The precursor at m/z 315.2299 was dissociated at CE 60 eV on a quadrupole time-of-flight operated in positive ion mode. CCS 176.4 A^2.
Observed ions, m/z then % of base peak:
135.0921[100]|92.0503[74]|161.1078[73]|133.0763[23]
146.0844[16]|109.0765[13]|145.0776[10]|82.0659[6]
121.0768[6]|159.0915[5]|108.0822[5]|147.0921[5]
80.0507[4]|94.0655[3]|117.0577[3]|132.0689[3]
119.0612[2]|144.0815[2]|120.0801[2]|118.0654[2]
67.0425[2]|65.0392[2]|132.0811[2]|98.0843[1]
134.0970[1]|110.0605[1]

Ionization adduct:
[M+H]+
exact_mass_neutral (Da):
314.2219
Give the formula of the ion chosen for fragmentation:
C17H27N6+
The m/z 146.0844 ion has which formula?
C9H10N2+
Which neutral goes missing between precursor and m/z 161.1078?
C7H14N4
Empirical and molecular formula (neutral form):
C17H26N6
rdbe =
8
Candidate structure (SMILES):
CCCn1c(C)nnc1CN1CCN(c2cc(C)ccn2)CC1
